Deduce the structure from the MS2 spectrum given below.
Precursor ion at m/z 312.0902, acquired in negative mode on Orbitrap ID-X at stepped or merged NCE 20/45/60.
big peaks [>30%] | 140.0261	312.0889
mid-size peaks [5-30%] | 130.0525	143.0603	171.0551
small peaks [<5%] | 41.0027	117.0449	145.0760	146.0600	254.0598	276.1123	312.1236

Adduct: [M-H]-
Fragments: 171.0551 C10H7N2O-; 146.0600 C9H8NO-; 145.0760 C9H9N2-; 143.0603 C9H7N2-; 130.0525 C8H6N2-
Formula: C17H16ClN3O
Rdbe: 11
Groups: amide; benzene ring; imidazole; aryl chloride
Name: 3-(1H-1,3-BENZODIAZOL-5-YL)-N-(3-CHLORO-4-METHYLPHENYL)PROPANAMIDE
Smiles: Cc1ccc(NC(=O)CCc2ccc3nc[nH]c3c2)cc1Cl
